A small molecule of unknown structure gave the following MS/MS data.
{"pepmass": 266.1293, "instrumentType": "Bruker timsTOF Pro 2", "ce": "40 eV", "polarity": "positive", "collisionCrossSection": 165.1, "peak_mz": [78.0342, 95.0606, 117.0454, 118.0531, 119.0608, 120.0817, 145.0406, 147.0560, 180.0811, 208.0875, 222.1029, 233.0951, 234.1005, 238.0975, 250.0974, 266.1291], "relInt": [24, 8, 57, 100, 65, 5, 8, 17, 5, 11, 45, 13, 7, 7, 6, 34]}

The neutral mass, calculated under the [M+H]+ assumption, is 266.1293 - 1.0073 = 265.1220 Da.
Formula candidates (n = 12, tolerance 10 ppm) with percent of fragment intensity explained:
C8H17ClFN7 +0.8 ppm, 51%
C16H15N3O +1.9 ppm, 100%
C13H16FN3O2 -2.4 ppm, 94%
C14H20NO2P -4.3 ppm, 77%
C9H12FN9 +7.7 ppm, 93%
C16H15N3O is favoured by the fragmentation data (+1.9 ppm; RDBE 11).
Given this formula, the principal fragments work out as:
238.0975 C14H12N3O+, loss of ethylene (C2H4)
233.0951 C15H11N3+, loss of CH5O
222.1029 C14H12N3+, loss of C2H4O
208.0875 C13H10N3+, loss of C3H6O
147.0560 C8H7N2O+, loss of C8H9N
145.0406 C8H5N2O+, loss of C8H11N
119.0608 C7H7N2+, loss of C9H9NO
118.0531 C7H6N2+, loss of C9H10NO
117.0454 C7H5N2+, loss of C9H11NO
The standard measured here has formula C16H15N3O and structure CCc1ccccc1NC(=O)c1ccc2nccn2c1.
